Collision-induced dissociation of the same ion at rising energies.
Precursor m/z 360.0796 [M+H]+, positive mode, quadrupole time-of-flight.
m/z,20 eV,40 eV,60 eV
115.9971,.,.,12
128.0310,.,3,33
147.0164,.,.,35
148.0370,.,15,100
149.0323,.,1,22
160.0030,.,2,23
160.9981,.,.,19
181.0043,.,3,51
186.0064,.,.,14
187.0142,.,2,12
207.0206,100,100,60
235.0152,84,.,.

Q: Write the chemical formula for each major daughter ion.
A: 235.0152 C8H6F3N2OS+, 181.0043 C5H4F3N2S+, 160.9981 C5H3F2N2S+, 149.0323 C5H4F3N2+, 147.0164 C5H2F3N2+
Q: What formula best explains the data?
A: C15H13F4N3OS
Q: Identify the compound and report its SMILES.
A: c1cc(C(F)(F)F)nc(SC(C)C(=O)Nc2ccc(C)c(F)c2)n1
